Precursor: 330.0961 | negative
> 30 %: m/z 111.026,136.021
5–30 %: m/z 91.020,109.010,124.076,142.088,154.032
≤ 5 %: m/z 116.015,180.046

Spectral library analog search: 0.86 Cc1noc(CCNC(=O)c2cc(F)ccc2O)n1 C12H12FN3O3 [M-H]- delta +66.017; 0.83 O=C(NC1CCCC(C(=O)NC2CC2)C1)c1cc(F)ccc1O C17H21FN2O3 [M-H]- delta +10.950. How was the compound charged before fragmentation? [M-H]-. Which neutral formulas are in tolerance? C15H16F3NO4 (+0.7 ppm), C11H15F2N7OS (+2.1 ppm), C15H20Cl2FN3 (+4.7 ppm), C8H13F4N7O3 (+5.4 ppm); 61 CHNOPSFCl formulas within 10 ppm. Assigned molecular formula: C15H16F3NO4. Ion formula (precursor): C15H15F3NO4-. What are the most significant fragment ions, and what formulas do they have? 142.088 C7H12NO2-, 124.076 C7H10NO-, 111.026 C6H4FO-. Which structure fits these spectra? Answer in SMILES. O=C(NC1CCC(C(=O)O)CC1)c1ccc(F)cc1OC(F)F. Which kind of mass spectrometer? Bruker timsTOF Pro 2. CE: 60 eV. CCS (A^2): 176.7.
